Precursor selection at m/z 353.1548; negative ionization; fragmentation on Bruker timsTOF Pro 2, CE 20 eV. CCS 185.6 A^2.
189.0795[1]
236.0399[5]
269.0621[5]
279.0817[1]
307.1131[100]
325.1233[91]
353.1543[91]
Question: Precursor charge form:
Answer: [M-H]-
Question: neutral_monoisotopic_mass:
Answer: 354.1613
Question: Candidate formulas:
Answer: C14H27FN2O5S (-1.1 ppm), C17H26N2O4S (+2.1 ppm), C12H24F2N6O2S (-8.1 ppm); 62 CHNOPSFCl formulas within 10 ppm
Question: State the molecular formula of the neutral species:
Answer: C17H26N2O4S
Question: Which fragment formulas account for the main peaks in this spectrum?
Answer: 325.1233 C15H21N2O4S-; 307.1131 C15H19N2O3S-; 269.0621 C11H13N2O4S-; 236.0399 C11H10NO3S-
Question: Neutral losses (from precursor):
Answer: C2H4 (ethylene) to 325.1233; C2H6O (ethanol) to 307.1131
Question: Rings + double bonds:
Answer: 6
Question: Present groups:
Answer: amide, sulfonamide, benzene ring
Question: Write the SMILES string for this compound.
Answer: CCOc1ccc(S(=O)(=O)N(CC)CC)cc1NC(=O)C1CCC1
